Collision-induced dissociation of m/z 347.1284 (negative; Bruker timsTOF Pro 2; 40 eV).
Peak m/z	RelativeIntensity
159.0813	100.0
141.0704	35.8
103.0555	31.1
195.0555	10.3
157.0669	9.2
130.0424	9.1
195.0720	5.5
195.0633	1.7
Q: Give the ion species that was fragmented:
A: [M-H]-
Q: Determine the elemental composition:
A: C17H21ClN4O2
Q: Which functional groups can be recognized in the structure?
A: amide; benzene ring; aryl chloride
Q: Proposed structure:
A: C1CC(C(=O)Nc2ncnn2C(C)C)(c2ccccc2Cl)CCO1
Q: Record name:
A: 4-(2-chlorophenyl)-N-[1-(propan-2-yl)-1H-1,2,4-triazol-5-yl]oxane-4-carboxamide
